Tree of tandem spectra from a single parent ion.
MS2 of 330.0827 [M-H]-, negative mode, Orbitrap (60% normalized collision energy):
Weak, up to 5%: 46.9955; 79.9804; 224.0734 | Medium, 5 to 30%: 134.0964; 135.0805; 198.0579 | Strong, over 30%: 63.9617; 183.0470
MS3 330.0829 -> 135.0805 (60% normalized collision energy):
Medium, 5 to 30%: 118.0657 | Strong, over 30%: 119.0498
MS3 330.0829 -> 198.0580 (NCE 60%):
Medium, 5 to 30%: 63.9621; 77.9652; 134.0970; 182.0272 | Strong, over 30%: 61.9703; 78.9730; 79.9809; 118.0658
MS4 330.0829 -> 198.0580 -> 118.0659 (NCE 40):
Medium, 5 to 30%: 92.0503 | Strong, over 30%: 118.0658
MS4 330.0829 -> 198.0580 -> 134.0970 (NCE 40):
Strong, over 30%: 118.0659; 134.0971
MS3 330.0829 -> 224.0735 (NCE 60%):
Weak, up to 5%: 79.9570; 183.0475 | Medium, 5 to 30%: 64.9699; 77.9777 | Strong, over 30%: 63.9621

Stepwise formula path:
C14H20NO4S2- -(C5H8O2S)-> C9H12NO2S-
C14H20NO4S2- -(C3H6O2S)-> C11H14NO2S-
{"formula": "C14H21NO4S2", "smiles": "CSCCC(NS(=O)(=O)c1ccc(C(C)C)cc1)C(=O)O"}
